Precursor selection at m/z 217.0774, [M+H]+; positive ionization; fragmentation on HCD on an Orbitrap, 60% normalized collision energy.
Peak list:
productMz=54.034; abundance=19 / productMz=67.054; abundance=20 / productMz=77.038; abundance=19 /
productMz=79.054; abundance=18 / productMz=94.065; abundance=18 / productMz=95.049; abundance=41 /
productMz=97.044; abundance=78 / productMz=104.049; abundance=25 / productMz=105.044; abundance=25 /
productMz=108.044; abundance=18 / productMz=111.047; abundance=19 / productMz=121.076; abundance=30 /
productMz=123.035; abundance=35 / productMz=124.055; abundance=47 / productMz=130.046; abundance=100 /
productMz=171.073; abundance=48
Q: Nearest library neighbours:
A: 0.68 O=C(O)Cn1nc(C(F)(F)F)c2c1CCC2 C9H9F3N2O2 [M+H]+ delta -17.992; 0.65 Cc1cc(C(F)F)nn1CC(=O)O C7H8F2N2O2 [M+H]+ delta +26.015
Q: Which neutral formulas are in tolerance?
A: C4H11ClF2N6 (-0.3 ppm), C12H9FN2O (+1.1 ppm), C14H13Cl (-2.1 ppm), C9H10F2N2O2 (-4.2 ppm)
Q: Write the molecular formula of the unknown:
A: C9H10F2N2O2
Q: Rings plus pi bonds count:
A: 5
Q: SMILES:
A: O=C(O)Cn1nc(C(F)F)c2c1CCC2
